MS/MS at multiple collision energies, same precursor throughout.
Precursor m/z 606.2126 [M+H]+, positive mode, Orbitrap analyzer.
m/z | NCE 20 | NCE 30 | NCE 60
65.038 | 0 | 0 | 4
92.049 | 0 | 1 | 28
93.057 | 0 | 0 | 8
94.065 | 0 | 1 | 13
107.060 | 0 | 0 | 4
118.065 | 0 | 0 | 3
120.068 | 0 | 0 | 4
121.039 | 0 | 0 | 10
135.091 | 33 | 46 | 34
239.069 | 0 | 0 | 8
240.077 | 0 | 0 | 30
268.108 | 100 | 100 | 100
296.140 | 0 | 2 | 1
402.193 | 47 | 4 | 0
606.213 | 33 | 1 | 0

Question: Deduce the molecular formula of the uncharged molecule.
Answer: C32H27F4N5O3
Question: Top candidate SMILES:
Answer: CCOc1ccc(-n2c(C(C)N(Cc3cccnc3)C(=O)Cc3ccc(F)c(C(F)(F)F)c3)nc3ncccc3c2=O)cc1
